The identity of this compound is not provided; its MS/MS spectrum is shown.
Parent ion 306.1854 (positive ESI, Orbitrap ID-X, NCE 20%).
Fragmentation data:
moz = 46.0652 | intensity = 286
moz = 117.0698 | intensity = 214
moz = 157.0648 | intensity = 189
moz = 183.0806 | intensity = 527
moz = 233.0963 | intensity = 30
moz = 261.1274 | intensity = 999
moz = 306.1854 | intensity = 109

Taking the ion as [M+H]+, the neutral mass is 306.1854 - 1.0073 = 305.1781 Da.
Of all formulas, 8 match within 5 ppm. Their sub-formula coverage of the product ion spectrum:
C13H25ClFN5 -0.4 ppm, 90%
C21H23NO +0.5 ppm, 100%
C13H24F5NO +1.0 ppm, 59%
C11H21F2N7O +1.8 ppm, 82%
On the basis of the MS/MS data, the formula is C21H23NO (+0.5 ppm; 11 rings and double bonds).
Taking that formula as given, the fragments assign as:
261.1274 C19H17O+, loss of dimethylamine or ethylamine (C2H7N)
183.0806 C13H11O+, loss of C8H13N
157.0648 C11H9O+, loss of C10H15N
117.0698 C9H9+, loss of C12H15NO
46.0652 C2H8N+, loss of C19H16O
Pieces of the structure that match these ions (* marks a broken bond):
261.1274 *C(CCOc1cccc2ccccc12)c1ccccc1
183.0806 *C(*)CCOc1cccc2ccccc12
157.0648 *COc1cccc2ccccc12
117.0698 *CCC(*)c1ccccc1
Identified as Dapoxetine (C21H23NO); SMILES: CN(C)C(CCOc1cccc2ccccc12)c1ccccc1
Class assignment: Naphthalenes
